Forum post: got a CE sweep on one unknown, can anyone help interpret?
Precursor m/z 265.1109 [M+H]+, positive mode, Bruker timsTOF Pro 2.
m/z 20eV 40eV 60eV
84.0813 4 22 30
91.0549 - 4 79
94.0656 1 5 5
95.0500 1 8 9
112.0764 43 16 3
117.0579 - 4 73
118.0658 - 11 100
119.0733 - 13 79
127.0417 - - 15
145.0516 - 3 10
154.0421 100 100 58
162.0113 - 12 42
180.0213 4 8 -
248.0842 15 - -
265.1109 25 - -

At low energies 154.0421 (C8H9ClN+) dominates the spectrum; 118.0658 (C8H8N+) does so at high energies.
FORMULA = C14H17ClN2O
SMILES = C1(N)CCCC1C(=O)N1CCc2c(Cl)cccc21
